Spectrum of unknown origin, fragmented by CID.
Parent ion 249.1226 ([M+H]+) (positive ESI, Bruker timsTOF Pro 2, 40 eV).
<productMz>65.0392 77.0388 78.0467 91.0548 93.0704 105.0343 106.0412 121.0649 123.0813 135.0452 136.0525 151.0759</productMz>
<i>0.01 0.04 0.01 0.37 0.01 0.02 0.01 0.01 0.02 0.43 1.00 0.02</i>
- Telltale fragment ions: 91.0548 = benzyl/tropylium, 77.0388 = phenyl
- Formula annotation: C13H16N2O3
- Structure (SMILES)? COc1cccc(CNc2cc(C)on2)c1OC
